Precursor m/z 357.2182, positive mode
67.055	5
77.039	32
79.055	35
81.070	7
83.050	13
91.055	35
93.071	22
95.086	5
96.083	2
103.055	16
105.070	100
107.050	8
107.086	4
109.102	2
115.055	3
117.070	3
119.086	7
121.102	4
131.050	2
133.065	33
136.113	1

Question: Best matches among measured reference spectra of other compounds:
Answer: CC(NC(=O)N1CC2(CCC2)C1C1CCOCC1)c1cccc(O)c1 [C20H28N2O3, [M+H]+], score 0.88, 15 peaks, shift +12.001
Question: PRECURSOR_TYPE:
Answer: [M+H]+
Question: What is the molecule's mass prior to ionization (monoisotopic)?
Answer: 356.2100
Question: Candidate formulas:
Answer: C21H28N2O3 (+2.6 ppm), C19H30F2N2S (+3.2 ppm), C12H33N6O2PS (-4.0 ppm), C18H32ClF3O (+4.3 ppm), C14H33FN4OS2 (+8.3 ppm); 41 CHNOPSFCl formulas within 10 ppm
Question: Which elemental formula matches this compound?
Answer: C21H28N2O3
Question: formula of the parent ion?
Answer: C21H29N2O3+
Question: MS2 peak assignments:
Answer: 105.070 C8H9+; 91.055 C7H7+; 79.055 C6H7+
Question: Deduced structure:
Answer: O=C(NC1COc2ccccc2C1)N1CC2(CCC2)C1C1CCOCC1
Question: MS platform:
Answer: Bruker timsTOF Pro 2
Question: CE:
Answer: 60 eV
Question: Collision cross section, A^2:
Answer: 188.0
